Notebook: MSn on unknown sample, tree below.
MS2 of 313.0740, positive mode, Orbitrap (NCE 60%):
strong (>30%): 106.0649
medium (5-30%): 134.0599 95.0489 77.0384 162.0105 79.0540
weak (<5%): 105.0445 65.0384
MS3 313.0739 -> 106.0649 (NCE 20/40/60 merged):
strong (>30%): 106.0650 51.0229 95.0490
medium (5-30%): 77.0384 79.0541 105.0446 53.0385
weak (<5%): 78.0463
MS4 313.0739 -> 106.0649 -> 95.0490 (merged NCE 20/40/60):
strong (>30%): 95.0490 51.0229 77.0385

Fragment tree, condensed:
C17H14ClN2O2+ -(C10H6ClNO2)-> C7H8N+
Ionization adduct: [M+H]+. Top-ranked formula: C17H13ClN2O2. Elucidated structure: c1cccc(N(C)C(=O)Oc2ccc(Cl)c3cccnc23)c1. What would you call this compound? 5-chloro-8-quinolinyl methyl(phenyl)carbamate.
